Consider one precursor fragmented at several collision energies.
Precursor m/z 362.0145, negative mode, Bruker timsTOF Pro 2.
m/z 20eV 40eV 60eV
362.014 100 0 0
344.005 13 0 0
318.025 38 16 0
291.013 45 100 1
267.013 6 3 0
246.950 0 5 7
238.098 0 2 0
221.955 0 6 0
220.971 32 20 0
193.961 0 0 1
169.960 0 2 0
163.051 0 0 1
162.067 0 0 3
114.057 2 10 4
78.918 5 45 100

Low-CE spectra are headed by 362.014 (C15H13BrN3O3-); high-CE spectra are headed by 78.918 (Br-).
Q: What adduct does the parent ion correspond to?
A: [M-H]-
Q: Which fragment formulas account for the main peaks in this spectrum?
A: 344.005 C15H11BrN3O2-; 318.025 C14H13BrN3O-; 291.013 C13H12BrN2O-; 220.971 C9H6BrN2-; 78.918 Br-
Q: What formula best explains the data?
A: C15H14BrN3O3
Q: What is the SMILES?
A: C(=O)(O)C1CCCN1C(=O)c1cnn(-c2cccc(Br)c2)c1
